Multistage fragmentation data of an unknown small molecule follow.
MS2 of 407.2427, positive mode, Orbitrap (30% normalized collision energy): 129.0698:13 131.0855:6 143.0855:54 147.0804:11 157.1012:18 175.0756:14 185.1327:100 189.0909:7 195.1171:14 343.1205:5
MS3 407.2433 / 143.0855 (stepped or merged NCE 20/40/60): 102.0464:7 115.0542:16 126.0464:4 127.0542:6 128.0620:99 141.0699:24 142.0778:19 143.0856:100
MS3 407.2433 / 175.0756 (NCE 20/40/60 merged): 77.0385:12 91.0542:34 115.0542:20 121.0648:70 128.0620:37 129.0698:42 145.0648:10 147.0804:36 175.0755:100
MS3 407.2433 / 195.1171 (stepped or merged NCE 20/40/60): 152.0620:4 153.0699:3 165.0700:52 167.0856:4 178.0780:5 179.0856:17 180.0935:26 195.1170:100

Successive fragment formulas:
C23H35O6+, minus C12H24O6 gives C11H11+
C23H35O6+, minus C12H24O4 gives C11H11O2+
C23H35O6+, minus C8H20O6 gives C15H15+
{"adduct": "[M+H]+", "formula": "C23H34O6", "smiles": "C=C1C(=O)OC2CC(C)=C(C(C)CCCOC(C)=O)C(OC(=O)CC(C)CC)C12"}
